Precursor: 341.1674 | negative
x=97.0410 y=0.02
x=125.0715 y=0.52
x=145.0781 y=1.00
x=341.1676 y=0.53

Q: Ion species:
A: [M-H]-
Q: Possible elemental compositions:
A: C20H23FN2O2 (+0.9 ppm), C12H28ClFN6S (-6.4 ppm), C16H29ClF2O3 (-7.8 ppm); 43 CHNOPSFCl formulas within 10 ppm
Q: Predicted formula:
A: C20H23FN2O2
Q: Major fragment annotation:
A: 145.0781 C6H10FN2O-, 125.0715 C6H9N2O-
Q: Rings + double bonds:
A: 10
Q: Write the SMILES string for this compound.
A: CN(Cc1ccccc1OCc1ccccc1)C(=O)C1CC(F)CN1
Q: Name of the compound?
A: (2R,4S)-N-{[2-(benzyloxy)phenyl]methyl}-4-fluoro-N-methylpyrrolidine-2-carboxamide
Q: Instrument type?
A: Bruker timsTOF Pro 2
Q: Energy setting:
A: 20 eV
Q: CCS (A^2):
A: 182.5
